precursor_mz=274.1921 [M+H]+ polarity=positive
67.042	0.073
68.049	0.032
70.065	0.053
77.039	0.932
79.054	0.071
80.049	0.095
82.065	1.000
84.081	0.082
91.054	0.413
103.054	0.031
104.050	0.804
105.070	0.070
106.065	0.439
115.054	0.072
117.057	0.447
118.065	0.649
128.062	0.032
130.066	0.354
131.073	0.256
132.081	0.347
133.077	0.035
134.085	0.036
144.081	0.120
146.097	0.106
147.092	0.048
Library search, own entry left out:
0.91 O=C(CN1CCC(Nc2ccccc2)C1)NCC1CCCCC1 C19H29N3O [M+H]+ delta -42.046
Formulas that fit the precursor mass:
C13H24FN3O2 (-1.6 ppm), C16H23N3O (+2.6 ppm), C15H28ClNO (-4.1 ppm), C9H20FN9 (+8.2 ppm); 7 CHNOPSFCl formulas within 10 ppm
Molecular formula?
C16H23N3O
What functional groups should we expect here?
amide; tertiary amine; aniline nitrogen; benzene ring; pyrrolidine
Which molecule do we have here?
N-(cyclopropylmethyl)-2-[3-(phenylamino)pyrrolidin-1-yl]acetamide
Resolved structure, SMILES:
O=C(CN1CCC(Nc2ccccc2)C1)NCC1CC1
Instrument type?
Bruker timsTOF Pro 2
Which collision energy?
60 eV
CCS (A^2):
170.1
